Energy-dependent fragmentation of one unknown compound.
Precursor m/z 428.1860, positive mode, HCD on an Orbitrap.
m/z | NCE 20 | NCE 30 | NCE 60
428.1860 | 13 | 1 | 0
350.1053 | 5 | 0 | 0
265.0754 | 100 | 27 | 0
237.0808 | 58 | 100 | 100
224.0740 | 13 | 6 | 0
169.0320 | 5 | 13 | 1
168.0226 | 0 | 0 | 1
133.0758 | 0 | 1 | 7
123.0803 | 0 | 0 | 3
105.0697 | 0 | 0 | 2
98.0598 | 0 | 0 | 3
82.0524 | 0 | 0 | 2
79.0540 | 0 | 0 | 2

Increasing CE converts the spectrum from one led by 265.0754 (C11H13N4O2S+) to one led by 237.0808 (C10H13N4OS+).
- What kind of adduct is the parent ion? [M+H]+
- Top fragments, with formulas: 265.0754 C11H13N4O2S+, 237.0808 C10H13N4OS+
- Elemental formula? C20H25N7O2S
- Structure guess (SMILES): O=C(C1CCCN1c1nnc(N2CCCC2=O)s1)N1CCN(c2ccccn2)CC1
